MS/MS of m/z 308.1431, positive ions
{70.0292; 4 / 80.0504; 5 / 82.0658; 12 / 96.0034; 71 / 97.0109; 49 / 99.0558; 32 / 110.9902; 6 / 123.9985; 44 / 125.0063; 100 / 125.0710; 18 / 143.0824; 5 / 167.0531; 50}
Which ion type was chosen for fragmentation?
[M+H]+
What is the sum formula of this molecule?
C15H21N3O2S
Write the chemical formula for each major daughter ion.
167.0531 C9H11OS+, 125.0710 C6H9N2O+, 125.0063 C6H5OS+, 110.9902 C5H3OS+, 99.0558 C4H7N2O+, 97.0109 C5H5S+, 96.0034 C5H4S+, 82.0658 C5H8N+
Identify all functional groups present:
amide, urea, thiophene
Which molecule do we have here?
1-{1-[5-(2-methylpropyl)thiophene-2-carbonyl]azetidin-3-yl}imidazolidin-2-one
Which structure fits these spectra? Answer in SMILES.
CC(C)Cc1ccc(C(=O)N2CC(N3CCNC3=O)C2)s1
Which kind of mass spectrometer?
Bruker timsTOF Pro 2
CE:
60 eV
Collision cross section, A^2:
173.4
